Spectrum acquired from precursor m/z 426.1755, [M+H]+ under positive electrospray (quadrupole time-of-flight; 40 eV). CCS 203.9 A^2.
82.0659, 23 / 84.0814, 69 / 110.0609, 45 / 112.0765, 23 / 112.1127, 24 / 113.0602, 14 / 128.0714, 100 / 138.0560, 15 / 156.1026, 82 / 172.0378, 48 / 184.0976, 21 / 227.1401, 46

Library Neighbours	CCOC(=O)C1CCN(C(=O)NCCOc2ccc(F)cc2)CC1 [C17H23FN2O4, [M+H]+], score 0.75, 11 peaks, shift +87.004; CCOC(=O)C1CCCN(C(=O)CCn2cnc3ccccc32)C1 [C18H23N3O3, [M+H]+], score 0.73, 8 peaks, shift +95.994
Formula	C19H22F3N5O3
Fragments	184.0976 C9H14NO3+; 156.1026 C8H14NO2+; 128.0714 C6H10NO2+; 113.0602 C6H9O2+; 112.1127 C7H14N+; 112.0765 C6H10NO+; 84.0814 C5H10N+; 82.0659 C5H8N+
Smiles	CCOC(=O)C1CCN(C(=O)C(C)n2nnc(-c3cccc(C(F)(F)F)c3)n2)CC1
Name	ethyl 1-(2-{5-[3-(trifluoromethyl)phenyl]-2H-1,2,3,4-tetrazol-2-yl}propanoyl)piperidine-4-carboxylate
